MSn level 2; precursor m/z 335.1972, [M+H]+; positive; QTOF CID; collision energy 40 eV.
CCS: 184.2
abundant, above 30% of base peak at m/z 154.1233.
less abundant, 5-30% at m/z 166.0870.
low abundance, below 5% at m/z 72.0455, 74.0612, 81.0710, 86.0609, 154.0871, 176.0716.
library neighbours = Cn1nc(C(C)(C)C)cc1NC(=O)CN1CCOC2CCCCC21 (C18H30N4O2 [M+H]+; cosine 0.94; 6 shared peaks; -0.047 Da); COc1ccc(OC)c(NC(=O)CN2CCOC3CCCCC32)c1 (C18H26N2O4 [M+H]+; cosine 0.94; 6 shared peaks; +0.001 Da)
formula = C18H26N2O4
smiles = COc1cc(NC(=O)CN2CCOC3CCCCC32)cc(OC)c1
